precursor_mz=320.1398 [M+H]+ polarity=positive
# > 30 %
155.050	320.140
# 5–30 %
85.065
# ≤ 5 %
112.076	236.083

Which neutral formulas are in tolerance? C19H17N3O2 (+1.4 ppm), C9H23FN3O6P (+5.2 ppm), C15H23ClFNO3 (-7.9 ppm); 43 CHNOPSFCl formulas within 10 ppm
Based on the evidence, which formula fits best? C19H17N3O2
Detected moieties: nitrile, benzene ring
Structure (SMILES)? N#Cc1nc(-c2cccc3ccccc23)oc1NCC1CCCO1
Instrument: Bruker timsTOF Pro 2
Energy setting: 20 eV
Collision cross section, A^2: 181.5
